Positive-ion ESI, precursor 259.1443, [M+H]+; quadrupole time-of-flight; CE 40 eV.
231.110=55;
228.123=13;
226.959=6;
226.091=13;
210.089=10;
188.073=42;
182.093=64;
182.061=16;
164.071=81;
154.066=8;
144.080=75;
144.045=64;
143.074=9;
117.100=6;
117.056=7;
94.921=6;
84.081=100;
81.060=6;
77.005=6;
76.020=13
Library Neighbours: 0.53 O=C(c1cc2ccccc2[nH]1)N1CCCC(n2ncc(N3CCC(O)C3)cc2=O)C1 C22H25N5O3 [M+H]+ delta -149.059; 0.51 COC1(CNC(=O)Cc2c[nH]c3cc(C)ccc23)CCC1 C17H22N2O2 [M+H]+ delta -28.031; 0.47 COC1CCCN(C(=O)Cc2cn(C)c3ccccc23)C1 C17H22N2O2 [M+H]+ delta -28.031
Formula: C15H18N2O2
Smiles: N1CCC(c2c[nH]c3ccc(C(=O)OC)cc23)CC1
Name: methyl 3-(piperidin-4-yl)-1H-indole-5-carboxylate
